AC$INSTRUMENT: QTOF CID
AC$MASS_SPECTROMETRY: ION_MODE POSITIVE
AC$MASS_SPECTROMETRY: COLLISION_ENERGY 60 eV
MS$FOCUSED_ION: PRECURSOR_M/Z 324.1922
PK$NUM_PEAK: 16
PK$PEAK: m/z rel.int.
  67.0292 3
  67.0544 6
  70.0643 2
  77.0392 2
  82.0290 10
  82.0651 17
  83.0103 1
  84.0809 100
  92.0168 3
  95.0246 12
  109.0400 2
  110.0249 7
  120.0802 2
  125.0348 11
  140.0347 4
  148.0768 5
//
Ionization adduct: [M+H]+
Molecular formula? C16H25N3O4
Tentative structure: COCc1nocc1C(=O)NC1CCN(C(=O)CC(C)C)CC1
